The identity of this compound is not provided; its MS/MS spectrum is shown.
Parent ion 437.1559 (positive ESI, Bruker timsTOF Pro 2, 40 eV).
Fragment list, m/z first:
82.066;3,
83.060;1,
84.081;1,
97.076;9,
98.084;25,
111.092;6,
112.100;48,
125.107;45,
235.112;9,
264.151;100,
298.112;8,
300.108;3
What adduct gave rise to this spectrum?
[M+H]+
Top-ranked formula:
C21H23ClF2N4O2
Assigned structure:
CC(C(=O)Nc1ccc(F)cc1Cl)N1CCN(CC(=O)Nc2cccc(F)c2)CC1
Proposed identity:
N-(2-chloro-4-fluorophenyl)-2-(4-{[(3-fluorophenyl)carbamoyl]methyl}piperazin-1-yl)propanamide
